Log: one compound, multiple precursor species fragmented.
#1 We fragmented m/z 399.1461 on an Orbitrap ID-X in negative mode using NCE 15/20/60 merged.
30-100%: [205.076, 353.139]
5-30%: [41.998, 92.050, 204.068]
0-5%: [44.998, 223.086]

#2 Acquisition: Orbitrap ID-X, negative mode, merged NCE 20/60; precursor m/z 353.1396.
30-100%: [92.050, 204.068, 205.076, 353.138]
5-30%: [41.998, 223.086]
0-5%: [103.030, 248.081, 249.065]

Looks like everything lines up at 354.1479 from 399.1461 as [M+HCOO]-; 354.1469 from 353.1396 as [M-H]- neutral.
Identify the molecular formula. C22H18N4O. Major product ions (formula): from the [M+HCOO]- precursor, 92.050 C6H6N-; 41.998 CNO-. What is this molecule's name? 2-(pyridin-4-yl)-N-[2-(pyridin-4-yl)ethyl]quinoline-4-carboxamide. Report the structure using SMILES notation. O=C(NCCc1ccncc1)c1cc(-c2ccncc2)nc2ccccc12.
